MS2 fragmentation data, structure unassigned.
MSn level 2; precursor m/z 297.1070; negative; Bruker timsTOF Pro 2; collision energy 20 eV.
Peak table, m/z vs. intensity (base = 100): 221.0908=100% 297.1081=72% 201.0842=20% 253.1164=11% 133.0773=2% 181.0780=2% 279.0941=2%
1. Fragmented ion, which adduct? [M-H]-
2. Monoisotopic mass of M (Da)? 298.1140
3. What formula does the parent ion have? C11H16F3N2O4-
4. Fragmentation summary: 253.1164 C10H16F3N2O2-, 221.0908 C9H12F3N2O-, 201.0842 C9H11F2N2O-
5. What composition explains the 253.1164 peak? C10H16F3N2O2-
6. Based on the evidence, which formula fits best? C11H17F3N2O4
7. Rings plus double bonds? 3
8. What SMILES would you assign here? C(=O)(O)C1(COC)CCCN1CC(=O)NCC(F)(F)F
